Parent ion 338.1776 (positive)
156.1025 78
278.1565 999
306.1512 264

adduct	[M+H]+
neutral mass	337.1689
candidate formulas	C11H24FN7O2S (+2.1 ppm), C18H24FNO4 (+4.1 ppm), C13H25ClFN5O2 (+6.7 ppm), C19H25F2NS (+8.1 ppm), C16H24FN5S (-9.9 ppm); 33 CHNOPSFCl formulas within 10 ppm
formula	C18H24FNO4
precursor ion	C18H25FNO4+
neutral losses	CH4O (methanol) to 306.1512; C2H4O2 (acetic acid) to 278.1565
rdbe	7
smiles	COC(C)(C(=O)N1CCC(CCC(=O)O)CC1)c1ccccc1F
instrument	Bruker timsTOF Pro 2
collision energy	20 eV
ccs	175.8
